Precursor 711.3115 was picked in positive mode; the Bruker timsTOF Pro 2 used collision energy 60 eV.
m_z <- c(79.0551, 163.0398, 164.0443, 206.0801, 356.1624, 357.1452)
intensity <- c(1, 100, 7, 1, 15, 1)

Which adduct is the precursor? [2M+H]+
Proposed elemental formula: C19H21N3O4
Q: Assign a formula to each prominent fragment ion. 356.1624 C19H22N3O4+, 163.0398 C9H7O3+
Structural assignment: COc1ccnc(N2CCN(C(=O)c3cccc4c3OCCO4)CC2)c1
Name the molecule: 1-(2,3-dihydro-1,4-benzodioxine-5-carbonyl)-4-(4-methoxypyridin-2-yl)piperazine
